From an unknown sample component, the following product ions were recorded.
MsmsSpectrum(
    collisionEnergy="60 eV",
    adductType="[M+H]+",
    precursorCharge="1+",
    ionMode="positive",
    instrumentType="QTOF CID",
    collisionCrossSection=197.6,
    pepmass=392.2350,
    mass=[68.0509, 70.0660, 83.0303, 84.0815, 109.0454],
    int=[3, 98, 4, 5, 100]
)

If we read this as [M+H]+, the neutral should be 392.2350 - 1.0073 = 391.2277 Da.
Candidates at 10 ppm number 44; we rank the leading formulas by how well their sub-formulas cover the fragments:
C18H31F2N3O4 -1.4 ppm, 100%
C21H30FN3O3 +1.5 ppm, 100%
C19H27F2N7 -4.8 ppm, 100%
C21H30F5N -5.4 ppm, 100%
Fragment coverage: C21H30FN3O3 equals C19H27F2N7. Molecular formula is C21H30FN3O3 (+1.5 ppm, RDBE 8).
Annotated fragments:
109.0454 C7H6F+, loss of C14H25N3O3; fluorobenzyl
84.0815 C5H10N+, loss of C16H21FN2O3; tetrahydropyridinium (piperidine type)
70.0660 C4H8N+, loss of C17H23FN2O3; pyrrolinium (proline/pyrrolidine immonium)
Putative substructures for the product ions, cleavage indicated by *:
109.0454 *Cc1ccc(F)cc1
84.0815 *C1CCN(*)CC1
70.0660 *C1CCCN1*
Best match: (2S)-2-{4-[(4-fluorophenyl)methoxy]piperidine-1-carbonyl}-N-(propan-2-yl)pyrrolidine-1-carboxamide (C21H30FN3O3), SMILES N1(C(=O)NC(C)C)CCCC1C(=O)N1CCC(OCc2ccc(F)cc2)CC1
